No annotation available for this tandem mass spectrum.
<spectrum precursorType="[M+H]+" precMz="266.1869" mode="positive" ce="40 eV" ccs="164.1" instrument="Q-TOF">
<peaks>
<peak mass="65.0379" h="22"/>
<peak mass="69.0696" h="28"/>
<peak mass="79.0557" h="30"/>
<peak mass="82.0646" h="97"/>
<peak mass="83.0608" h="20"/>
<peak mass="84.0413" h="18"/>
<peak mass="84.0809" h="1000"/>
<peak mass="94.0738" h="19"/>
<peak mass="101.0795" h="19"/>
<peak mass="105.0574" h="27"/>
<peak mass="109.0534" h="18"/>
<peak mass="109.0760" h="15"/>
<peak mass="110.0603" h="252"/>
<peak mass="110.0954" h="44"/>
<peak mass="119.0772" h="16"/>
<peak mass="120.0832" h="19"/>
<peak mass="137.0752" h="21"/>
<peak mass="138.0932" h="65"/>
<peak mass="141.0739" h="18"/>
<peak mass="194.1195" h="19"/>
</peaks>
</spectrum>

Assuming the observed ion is [M+H]+, M is 266.1869 - 1.0073 = 265.1796 Da.
Against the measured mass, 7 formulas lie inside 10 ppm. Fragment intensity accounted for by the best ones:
C7H23N9S -0.3 ppm, 75%
C14H23N3O2 +2.2 ppm, 93%
C7H20FN9O +8.1 ppm, 74%
Scoring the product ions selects C14H23N3O2 (mass error +2.2 ppm, RDBE 5).
The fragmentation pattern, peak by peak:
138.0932 C8H12NO+, loss of C6H12N2O
110.0954 C7H12N+, loss of C7H12N2O2
110.0603 C6H8NO+, loss of C8H16N2O
84.0809 C5H10N+, loss of C9H14N2O2; tetrahydropyridinium (piperidine type)
82.0646 C5H8N+, loss of C9H16N2O2
Substructure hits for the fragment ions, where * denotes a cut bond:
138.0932 *Cc1c(CC)noc1CC
82.0646 *C1CCCN(*)C1
Annotated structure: 1-(3-aminopiperidin-1-yl)-2-(3,5-diethyl-1,2-oxazol-4-yl)ethan-1-one (C14H23N3O2), CCc1noc(CC)c1CC(=O)N1CCCC(N)C1
